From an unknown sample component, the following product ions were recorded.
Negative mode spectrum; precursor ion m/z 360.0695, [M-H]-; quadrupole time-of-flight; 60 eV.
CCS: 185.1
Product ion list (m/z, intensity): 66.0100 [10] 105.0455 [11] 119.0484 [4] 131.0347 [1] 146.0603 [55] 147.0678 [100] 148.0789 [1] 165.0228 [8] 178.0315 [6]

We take [M-H]-, so the intact neutral weighs 360.0695 + 1.0073 = 361.0768 Da.
Taking C16H16ClN5OS from the 114 candidates at 10 ppm (+1.0 ppm error, RDBE 11).
Explaining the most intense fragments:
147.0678 C7H7N4-, loss of C9H8ClNOS
146.0603 C9H8NO-, loss of C7H7ClN4S
119.0484 C8H7O-, loss of C8H8ClN5S
Bond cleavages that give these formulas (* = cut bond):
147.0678 *c1nnc2nc(C)cc(C)n12
146.0603 *CC(=O)Nc1ccc(C)c(*)c1
Everything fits N-(3-chloro-4-methylphenyl)-2-({5,7-dimethyl-[1,2,4]triazolo[4,3-a]pyrimidin-3-yl}sulfanyl)acetamide, C16H16ClN5OS, SMILES Cc1cc(C)n2c(SCC(=O)Nc3ccc(C)c(Cl)c3)nnc2n1.
